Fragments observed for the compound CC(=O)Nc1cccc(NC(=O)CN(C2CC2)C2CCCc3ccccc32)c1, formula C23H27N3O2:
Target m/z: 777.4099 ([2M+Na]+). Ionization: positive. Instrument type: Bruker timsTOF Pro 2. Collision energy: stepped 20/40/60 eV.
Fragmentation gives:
Large (above 30% of base peak): m/z 400.1997 [C23H27N3NaO2+]
Medium (5-30%): m/z 270.1211 [C13H17N3NaO2+]
Small (below 5%): m/z 199.0485 [C9H8N2NaO2+] / 240.0754 [C11H11N3NaO2+]
CCS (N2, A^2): 276.8
